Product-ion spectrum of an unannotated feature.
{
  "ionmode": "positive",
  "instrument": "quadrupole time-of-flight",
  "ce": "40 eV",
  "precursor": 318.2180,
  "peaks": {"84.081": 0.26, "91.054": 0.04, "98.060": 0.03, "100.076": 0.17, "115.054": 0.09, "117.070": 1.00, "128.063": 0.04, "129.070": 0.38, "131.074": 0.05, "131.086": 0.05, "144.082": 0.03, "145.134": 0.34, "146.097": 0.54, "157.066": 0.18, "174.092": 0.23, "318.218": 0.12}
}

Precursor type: [M+H]+. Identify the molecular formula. C18H27N3O2. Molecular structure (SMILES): CN(C)CC1CN(C(=O)Cc2cccc3c2CCNC3)CCO1. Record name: 1-{2-[(dimethylamino)methyl]morpholin-4-yl}-2-(1,2,3,4-tetrahydroisoquinolin-5-yl)ethan-1-one.
